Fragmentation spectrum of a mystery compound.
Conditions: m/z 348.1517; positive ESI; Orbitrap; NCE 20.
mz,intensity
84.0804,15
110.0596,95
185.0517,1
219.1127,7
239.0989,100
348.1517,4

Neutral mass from [M+H]+: 348.1517 - 1.0073 = 347.1444 Da.
33 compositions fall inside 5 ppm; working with C18H19F2N3O2 (-0.3 ppm; RDBE 10).
How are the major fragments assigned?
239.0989 C12H13F2N2O+, loss of C6H7NO
219.1127 C12H15N2O2+, loss of C6H5F2N
110.0596 C6H8NO+, loss of C12H12F2N2O
84.0804 C5H10N+, loss of C13H10F2N2O2; tetrahydropyridinium (piperidine type)
With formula C18H19F2N3O2, the structure that explains the spectrum is C1CC(Oc2cccc(C)n2)CCN1C(=O)Nc1c(F)cccc1F.
